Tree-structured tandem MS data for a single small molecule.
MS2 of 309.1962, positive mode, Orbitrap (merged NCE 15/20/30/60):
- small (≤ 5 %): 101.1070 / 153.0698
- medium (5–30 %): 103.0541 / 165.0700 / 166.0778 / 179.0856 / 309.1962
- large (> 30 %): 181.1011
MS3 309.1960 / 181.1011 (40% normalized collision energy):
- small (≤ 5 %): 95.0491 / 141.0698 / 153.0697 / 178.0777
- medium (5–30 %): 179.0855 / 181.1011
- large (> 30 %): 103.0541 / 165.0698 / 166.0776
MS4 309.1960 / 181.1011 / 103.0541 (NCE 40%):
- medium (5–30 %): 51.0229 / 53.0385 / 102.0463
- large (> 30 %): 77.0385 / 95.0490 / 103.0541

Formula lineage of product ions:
C20H25N2O+, minus C6H12N2O gives C14H13+, minus C6H6 gives C8H7+
- State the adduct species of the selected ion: [M+H]+
- State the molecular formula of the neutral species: C20H24N2O
- Structure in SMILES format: c1ccccc1C(C)(C(=O)N1CCN(C)CC1)c1ccccc1
